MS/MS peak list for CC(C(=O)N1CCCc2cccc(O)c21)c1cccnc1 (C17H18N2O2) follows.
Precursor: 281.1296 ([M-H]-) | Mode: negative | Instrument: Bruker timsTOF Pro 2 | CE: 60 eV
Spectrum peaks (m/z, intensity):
120.0459 100
148.0758 41
146.0615 9
118.0303 9
132.0457 7
144.0452 6
131.0376 2
